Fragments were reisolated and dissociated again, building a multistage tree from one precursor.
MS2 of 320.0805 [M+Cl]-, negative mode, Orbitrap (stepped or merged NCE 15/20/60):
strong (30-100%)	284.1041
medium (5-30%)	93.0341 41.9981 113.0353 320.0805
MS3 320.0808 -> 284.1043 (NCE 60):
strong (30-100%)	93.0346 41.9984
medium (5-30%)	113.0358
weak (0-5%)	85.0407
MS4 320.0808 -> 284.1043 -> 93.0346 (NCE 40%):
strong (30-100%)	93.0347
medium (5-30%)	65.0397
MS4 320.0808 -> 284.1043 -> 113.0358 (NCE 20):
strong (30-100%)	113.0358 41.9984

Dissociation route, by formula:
C15H15ClN3O3- -(ClH)-> C15H14N3O3- -(C9H9N3O2)-> C6H5O-
C15H15ClN3O3- -(ClH)-> C15H14N3O3- -(C11H9NO)-> C4H5N2O2-
Identify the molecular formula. C15H15N3O3. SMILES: CNC(=O)CNC(=O)c1ccnc(Oc2ccccc2)c1.
